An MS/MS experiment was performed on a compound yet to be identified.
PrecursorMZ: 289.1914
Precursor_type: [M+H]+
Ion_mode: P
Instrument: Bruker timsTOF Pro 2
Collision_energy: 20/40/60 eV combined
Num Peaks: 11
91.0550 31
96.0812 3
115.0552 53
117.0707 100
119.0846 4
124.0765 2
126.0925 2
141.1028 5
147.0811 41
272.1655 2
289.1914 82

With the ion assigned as [M+H]+, the free molecule has mass 289.1914 - 1.0073 = 288.1841.
10 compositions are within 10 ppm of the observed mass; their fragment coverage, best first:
C17H24N2O2 +1.2 ppm, 98%
C12H25ClN6 +4.2 ppm, 21%
C10H21FN8O +6.6 ppm, 20%
Since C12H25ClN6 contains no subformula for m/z 124.0765, and C17H24N2O2 yields C7H10NO+, the latter is preferred.
Taking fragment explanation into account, C17H24N2O2 ranks highest (+1.2 ppm; RDBE 7).
With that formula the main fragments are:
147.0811 C10H11O+, loss of C7H14N2O
141.1028 C7H13N2O+, loss of C10H12O
119.0846 C9H11+, loss of C8H14N2O2
117.0707 C9H9+, loss of C8H16N2O2
115.0552 C9H7+, loss of C8H18N2O2
96.0812 C6H10N+, loss of C11H15NO2
91.0550 C7H7+, loss of C10H18N2O2; benzyl/tropylium
Answer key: 2-{1-[(3,4-dihydro-1H-2-benzopyran-5-yl)methyl]piperidin-3-yl}acetamide (C17H24N2O2); SMILES c1ccc(CN2CCCC(CC(N)=O)C2)c2c1COCC2
